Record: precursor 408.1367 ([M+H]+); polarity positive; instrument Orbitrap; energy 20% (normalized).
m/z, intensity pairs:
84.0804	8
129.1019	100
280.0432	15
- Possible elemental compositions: C17H21F4N3O2S (+0.9 ppm), C22H21N3O3S (-2.3 ppm), C16H26ClN3O5S (+3.1 ppm), C15H27ClN5O2PS (-4.3 ppm), C14H22FN5O6S (+4.8 ppm); 82 CHNOPSFCl formulas within 5 ppm
- Candidate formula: C22H21N3O3S
- Assign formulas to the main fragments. 280.0432 C16H10NO2S+, 129.1019 C6H13N2O+, 84.0804 C5H10N+
- What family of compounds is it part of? 1-benzothiophenes
- Structure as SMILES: C(=O)(NC1CCCCNC1=O)c1ccccc1NC(=O)c1cc2ccccc2s1
- What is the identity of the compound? ANA-12
